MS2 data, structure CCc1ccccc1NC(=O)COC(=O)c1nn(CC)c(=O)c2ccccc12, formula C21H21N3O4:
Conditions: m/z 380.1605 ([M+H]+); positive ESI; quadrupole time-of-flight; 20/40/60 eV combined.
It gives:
m/z (Th), Rel. Int.
201.0665, 1.000
130.0303, 0.851
102.0345, 0.225
145.0405, 0.167
173.0716, 0.125
380.1607, 0.063
90.0345, 0.050
117.0455, 0.050
